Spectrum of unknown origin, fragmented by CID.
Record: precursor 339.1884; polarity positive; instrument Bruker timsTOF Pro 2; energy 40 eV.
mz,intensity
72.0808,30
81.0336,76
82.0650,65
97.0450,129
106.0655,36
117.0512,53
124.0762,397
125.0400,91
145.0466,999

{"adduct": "[M+H]+", "neutral_mass": "338.1806", "precursor_ion": "C18H25F2N2O2+", "fragments": "145.0466 C7H7F2O+; 125.0400 C7H6FO+; 124.0762 C7H10NO+; 97.0450 C6H6F+; 81.0336 C5H5O+", "formula": "C18H24F2N2O2", "rdbe": "7", "groups": "amide; tertiary amine; pyrrolidine; furan", "smiles": "Cc1ccc(C(CNC(=O)C2C3CC(F)(F)CC32)N2CCCC2)o1"}
